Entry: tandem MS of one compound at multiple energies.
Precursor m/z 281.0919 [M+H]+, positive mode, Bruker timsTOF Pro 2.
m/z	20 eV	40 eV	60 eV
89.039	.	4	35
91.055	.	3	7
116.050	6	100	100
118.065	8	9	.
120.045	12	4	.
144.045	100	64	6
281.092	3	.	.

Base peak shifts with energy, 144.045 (C9H6NO+) first, then 116.050 (C8H6N+) at the top of the ramp.
- Peak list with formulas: 144.045 C9H6NO+; 120.045 C7H6NO+; 116.050 C8H6N+; 89.039 C7H5+
- Neutral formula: C16H12N2O3
- Compound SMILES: O=C(O)c1ccc(NC(=O)c2cccc3cc[nH]c23)cc1
- State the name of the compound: 4-(1H-indole-7-amido)benzoic acid
